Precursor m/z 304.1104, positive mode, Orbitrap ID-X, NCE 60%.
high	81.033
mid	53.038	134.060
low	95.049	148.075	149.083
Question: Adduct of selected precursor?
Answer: [M+H]+
Question: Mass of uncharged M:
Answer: 303.1041
Question: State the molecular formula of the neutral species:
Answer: C15H17N3O2S
Question: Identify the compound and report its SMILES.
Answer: COc1ccc(C(C)=NNC(=S)NCc2ccco2)cc1
